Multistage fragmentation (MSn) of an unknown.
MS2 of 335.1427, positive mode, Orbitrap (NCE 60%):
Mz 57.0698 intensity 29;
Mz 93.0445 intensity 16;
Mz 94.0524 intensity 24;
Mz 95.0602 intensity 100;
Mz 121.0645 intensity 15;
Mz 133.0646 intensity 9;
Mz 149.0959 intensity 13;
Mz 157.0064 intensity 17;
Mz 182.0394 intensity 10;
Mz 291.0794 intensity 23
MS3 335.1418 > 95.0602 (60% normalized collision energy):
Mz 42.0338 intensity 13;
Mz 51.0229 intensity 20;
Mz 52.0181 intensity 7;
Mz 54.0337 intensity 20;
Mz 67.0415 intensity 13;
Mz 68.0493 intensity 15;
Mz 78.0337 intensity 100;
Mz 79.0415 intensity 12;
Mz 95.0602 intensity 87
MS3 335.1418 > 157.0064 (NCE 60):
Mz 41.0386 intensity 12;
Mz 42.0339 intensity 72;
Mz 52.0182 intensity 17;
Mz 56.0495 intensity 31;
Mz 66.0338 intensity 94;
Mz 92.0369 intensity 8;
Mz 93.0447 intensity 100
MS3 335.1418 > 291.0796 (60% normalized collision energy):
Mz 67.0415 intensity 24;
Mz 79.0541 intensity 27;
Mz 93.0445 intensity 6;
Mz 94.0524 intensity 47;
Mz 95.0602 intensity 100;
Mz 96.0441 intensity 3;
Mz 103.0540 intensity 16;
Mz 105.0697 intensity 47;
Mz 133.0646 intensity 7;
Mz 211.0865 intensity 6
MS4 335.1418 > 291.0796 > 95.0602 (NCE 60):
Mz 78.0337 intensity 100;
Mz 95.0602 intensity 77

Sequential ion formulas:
C17H23N2O3S+ -(C12H16O3S)-> C5H7N2+
C17H23N2O3S+ -(C12H18O)-> C5H5N2O2S+
C17H23N2O3S+ -(C3H8)-> C14H15N2O3S+ -(C9H8O3S)-> C5H7N2+
Q: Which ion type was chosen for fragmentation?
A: [M+H]+
Q: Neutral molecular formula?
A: C17H22N2O3S
Q: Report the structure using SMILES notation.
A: CCOc1ccc(C(C)(C)C)cc1S(=O)(=O)Nc1ccncc1
